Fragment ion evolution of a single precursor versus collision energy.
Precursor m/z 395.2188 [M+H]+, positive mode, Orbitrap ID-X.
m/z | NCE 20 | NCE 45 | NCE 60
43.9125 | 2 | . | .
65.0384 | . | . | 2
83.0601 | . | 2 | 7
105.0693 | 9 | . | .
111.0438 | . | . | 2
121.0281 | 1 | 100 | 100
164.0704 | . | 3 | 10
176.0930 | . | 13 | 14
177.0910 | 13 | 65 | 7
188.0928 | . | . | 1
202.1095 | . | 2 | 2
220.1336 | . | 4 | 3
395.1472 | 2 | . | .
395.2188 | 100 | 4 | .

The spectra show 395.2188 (C21H27N6O2+) as the strongest signal at low energy, with 121.0281 (C7H5O2+) taking its place at high energy.
{"formula": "C21H26N6O2", "smiles": "CCCCOc1ccc(C(=O)NCCNc2cc(-n3ccnc3C)ncn2)cc1"}
